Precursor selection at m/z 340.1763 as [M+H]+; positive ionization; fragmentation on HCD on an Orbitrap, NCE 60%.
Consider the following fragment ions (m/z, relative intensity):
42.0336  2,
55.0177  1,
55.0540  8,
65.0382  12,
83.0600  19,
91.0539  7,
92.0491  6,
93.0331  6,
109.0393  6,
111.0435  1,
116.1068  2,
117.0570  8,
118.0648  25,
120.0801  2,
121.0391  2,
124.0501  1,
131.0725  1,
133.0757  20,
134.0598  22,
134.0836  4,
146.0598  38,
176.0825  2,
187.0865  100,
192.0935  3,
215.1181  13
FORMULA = C18H21N5O2
RDBE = 11
GROUPS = amide; benzene ring; pyrazole
SMILES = CC(=NNC(=O)c1ccn(C)n1)c1ccc(NC(=O)C2CCC2)cc1
